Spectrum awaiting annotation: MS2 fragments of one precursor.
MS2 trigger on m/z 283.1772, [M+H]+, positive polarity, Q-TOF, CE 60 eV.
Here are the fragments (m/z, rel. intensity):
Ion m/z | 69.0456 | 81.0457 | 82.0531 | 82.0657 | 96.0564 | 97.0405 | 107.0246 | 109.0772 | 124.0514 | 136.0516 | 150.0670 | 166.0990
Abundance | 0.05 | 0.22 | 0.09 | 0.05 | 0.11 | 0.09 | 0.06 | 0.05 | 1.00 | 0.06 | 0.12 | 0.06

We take [M+H]+, so the intact neutral weighs 283.1772 - 1.0073 = 282.1699 Da.
Of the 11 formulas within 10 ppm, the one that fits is C13H22N4O3 (+2.6 ppm, RDBE 5).
Fragment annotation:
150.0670 C7H8N3O+, loss of C6H15NO2
124.0514 C5H6N3O+, loss of C8H17NO2
96.0564 C4H6N3+, loss of C9H17NO3
82.0531 C4H6N2+, loss of C9H17N2O3
81.0457 C4H5N2+, loss of C9H18N2O3
Substructure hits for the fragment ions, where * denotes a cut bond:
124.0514 *C(=O)Nc1cn(C)nc1*
96.0564 *Nc1cn(C)nc1*
82.0531 *c1cn(C)nc1*
81.0457 *c1cn(C)nc1*
Annotation: CC(C)c1nn(C)cc1NC(=O)NC1(CO)CCOC1, C13H22N4O3
